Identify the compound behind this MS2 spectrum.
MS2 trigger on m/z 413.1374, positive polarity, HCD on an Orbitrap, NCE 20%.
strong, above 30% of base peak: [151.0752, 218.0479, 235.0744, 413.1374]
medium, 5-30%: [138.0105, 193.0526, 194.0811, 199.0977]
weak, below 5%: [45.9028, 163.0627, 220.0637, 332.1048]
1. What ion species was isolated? [M+H]+
2. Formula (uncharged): C21H21ClN4O3
3. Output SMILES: c1(CC(=O)NN=Cc2c(C)nn(-c3ccccc3)c2Cl)ccc(OC)c(OC)c1
